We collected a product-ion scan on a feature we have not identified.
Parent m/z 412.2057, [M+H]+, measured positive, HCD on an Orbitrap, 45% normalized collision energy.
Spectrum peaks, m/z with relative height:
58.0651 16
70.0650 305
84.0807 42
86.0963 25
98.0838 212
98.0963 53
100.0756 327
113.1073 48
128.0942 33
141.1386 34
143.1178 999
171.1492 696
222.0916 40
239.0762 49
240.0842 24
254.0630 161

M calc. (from [M+H]+): 412.2057 - 1.0073 = 411.1984 Da
Mass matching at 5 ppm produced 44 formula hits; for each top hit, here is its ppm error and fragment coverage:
C23H29N3O2S +0.9 ppm, 100%
C15H25N9O5 +1.4 ppm, 99%
C17H32Cl2FN5O +4.0 ppm, 100%
C16H32ClFN5O2P +4.4 ppm, 100%
Parsimony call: C23H29N3O2S (+0.9 ppm, RDBE 11) beats C17H32Cl2FN5O, which covers the fragments equally but needs more heteroatom kinds.
MS2 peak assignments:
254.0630 C15H12NOS+, loss of C8H18N2O
171.1492 C9H19N2O+, loss of C14H11NOS
143.1178 C7H15N2O+, loss of C16H15NOS
100.0756 C5H10NO+, loss of C18H20N2OS
98.0963 C6H12N+, loss of C17H18N2O2S
98.0838 C5H10N2+, loss of C18H20NO2S
70.0650 C4H8N+, loss of C19H22N2O2S
Fragments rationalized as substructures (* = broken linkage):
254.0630 *CN1c2ccccc2Sc2ccc(C(C)=O)cc21
171.1492 *CCCN1CCN(CCO)CC1
143.1178 *CN1CCN(CCO)CC1
Taken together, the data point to Acetophenazine (C23H29N3O2S; CC(=O)c1ccc2c(c1)N(CCCN1CCN(CCO)CC1)c1ccccc1S2).
State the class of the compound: Benzothiazines / Phenothiazines
